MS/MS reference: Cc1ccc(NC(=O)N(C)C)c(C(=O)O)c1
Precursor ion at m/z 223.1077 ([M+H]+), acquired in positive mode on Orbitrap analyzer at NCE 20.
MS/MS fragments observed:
205.097 24 C11H13N2O2+
160.039 15 C9H6NO2+
134.060 100 C8H8NO+
72.044 72 C3H6NO+
46.065 7 C2H8N+
